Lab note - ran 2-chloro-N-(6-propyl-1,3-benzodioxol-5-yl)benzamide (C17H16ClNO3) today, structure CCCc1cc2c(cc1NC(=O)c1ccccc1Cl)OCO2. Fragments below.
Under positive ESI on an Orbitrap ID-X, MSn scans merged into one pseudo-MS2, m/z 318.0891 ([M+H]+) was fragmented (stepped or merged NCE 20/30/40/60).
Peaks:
51.0229 [34]; 74.0150 [72] (C6H2+); 75.0228 [463] (C6H3+); 77.0384 [61] (C6H5+); 79.0541 [65] (C6H7+); 84.9838 [40]; 93.0333 [33] (C6H5O+); 95.0489 [41] (C6H7O+); 105.0697 [131] (C8H9+); 110.9994 [76] (C6H4Cl+); 129.0100 [158]; 133.0646 [99] (C9H9O+); 135.0438 [76] (C8H7O2+); 138.9943 [999] (C7H4ClO+); 139.0055 [296]; 163.0752 [161] (C10H11O2+); 260.0836 [81] (C15H15ClNO+); 276.0421 [209] (C14H11ClNO3+); 318.0891 [765] (C17H17ClNO3+)
